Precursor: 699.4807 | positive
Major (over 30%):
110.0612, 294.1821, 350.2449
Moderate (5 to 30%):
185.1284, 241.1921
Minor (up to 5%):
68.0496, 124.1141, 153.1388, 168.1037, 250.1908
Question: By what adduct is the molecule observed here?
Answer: [2M+H]+
Question: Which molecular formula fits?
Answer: C19H31N3O3
Question: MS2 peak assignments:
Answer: 350.2449 C19H32N3O3+, 294.1821 C15H24N3O3+, 250.1908 C14H24N3O+, 241.1921 C13H25N2O2+, 185.1284 C9H17N2O2+, 110.0612 C6H8NO+
Question: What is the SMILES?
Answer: Cc1noc(C)c1CNC1CCC2(CC1)CN(C(=O)OC(C)(C)C)C2
Question: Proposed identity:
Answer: tert-butyl 7-{[(3,5-dimethyl-1,2-oxazol-4-yl)methyl]amino}-2-azaspiro[3.5]nonane-2-carboxylate
Question: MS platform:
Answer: Bruker timsTOF Pro 2
Question: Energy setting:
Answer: stepped 20/40/60 eV
Question: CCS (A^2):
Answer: 268.1
